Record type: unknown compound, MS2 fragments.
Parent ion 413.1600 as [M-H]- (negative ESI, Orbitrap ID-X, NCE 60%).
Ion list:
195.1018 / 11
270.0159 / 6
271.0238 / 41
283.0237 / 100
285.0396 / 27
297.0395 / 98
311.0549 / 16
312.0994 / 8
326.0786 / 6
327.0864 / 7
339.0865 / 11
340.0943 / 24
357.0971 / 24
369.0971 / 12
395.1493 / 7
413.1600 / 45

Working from [M-H]-: M = 413.1600 + 1.0073 = 414.1673 Da.
77 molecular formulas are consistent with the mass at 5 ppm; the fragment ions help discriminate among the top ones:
C19H30F4OS2 -0.3 ppm, 98%
C13H24F2N6O7 -0.4 ppm, 95%
C21H28F2O4S -0.9 ppm, 100%
C23H26O7 -1.4 ppm, 100%
Coverage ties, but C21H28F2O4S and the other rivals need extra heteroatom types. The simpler C23H26O7 is right (-1.4 ppm; RDBE 11).
Fragment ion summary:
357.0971 C19H17O7-, loss of butene (C4H8)
297.0395 C16H9O6-, loss of C7H16O
285.0396 C15H9O6-, loss of C8H16O
283.0237 C15H7O6-, loss of C8H18O
271.0238 C14H7O6-, loss of C9H18O
Biosynthetic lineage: Shikimates and Phenylpropanoids > Xanthones > Plant xanthones
Organisms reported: Garcinia mangostana, Garcinia xipshuanbannaensis
The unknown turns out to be Garcinone C; its formula is C23H26O7 and its SMILES is CC(C)(O)CCc1c(O)c(O)cc2oc3cc(O)c(CC=C(C)C)c(O)c3c(=O)c12.
